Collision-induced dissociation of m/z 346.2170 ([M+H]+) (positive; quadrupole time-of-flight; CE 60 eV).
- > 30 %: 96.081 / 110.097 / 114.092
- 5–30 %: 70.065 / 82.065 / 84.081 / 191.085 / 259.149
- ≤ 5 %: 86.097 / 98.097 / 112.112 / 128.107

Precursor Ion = C16H32N3O3S+
Formula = C16H31N3O3S
Rdbe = 3
Smiles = O1CCN(CCN2CCCC(S(=O)(=O)NC3CCCC3)C2)CC1
